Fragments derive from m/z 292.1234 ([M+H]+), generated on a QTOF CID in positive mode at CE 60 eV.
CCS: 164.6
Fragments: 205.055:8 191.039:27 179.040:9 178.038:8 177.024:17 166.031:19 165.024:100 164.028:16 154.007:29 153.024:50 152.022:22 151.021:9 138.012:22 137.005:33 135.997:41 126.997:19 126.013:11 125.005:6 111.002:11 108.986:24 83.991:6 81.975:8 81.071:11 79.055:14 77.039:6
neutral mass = 291.1154
precursor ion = C13H18N5OS+
fragments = 165.024 C6H5N4S+, 153.024 C5H5N4S+, 135.997 C5H2N3S+
formula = C13H17N5OS
groups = amide, piperidine, thiazole, pyrimidine
smiles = n1csc2ncnc(N3CC(C)CC(C(=O)NC)C3)c12
